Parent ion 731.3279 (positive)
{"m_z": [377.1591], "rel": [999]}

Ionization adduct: [2M+Na]+
What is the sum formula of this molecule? C19H22N4O3
Which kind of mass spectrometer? Bruker timsTOF Pro 2
Which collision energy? 20 eV
Collision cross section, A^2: 259.1
